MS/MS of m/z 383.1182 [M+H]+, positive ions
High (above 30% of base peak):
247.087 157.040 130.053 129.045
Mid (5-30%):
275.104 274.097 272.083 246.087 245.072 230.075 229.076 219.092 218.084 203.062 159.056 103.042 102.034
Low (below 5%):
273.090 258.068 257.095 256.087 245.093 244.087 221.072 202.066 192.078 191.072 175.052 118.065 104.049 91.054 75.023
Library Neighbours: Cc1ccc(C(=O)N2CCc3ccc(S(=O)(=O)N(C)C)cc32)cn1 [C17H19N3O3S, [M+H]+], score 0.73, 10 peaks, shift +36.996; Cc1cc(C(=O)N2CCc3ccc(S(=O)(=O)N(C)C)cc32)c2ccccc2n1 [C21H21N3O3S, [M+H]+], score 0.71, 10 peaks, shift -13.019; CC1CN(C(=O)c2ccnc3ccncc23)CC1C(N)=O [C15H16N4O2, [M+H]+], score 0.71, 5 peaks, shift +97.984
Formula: C19H18N4O3S
Precursor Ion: C19H19N4O3S+
Fragments: 157.040 C9H5N2O+, 130.053 C8H6N2+, 129.045 C8H5N2+
Smiles: CN(C)S(=O)(=O)c1ccc2c(c1)N(C(=O)c1ccnc3ccncc13)CC2
Instrument: Bruker timsTOF Pro 2
Collision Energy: 60 eV
Ccs: 186.2
